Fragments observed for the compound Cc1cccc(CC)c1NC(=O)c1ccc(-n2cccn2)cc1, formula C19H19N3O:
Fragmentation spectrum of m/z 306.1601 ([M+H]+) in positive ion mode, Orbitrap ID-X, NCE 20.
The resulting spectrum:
|M/Z|norm. int. %|
|---|---|
|145.0758|3|
|171.0552|23|
|306.1600|100|
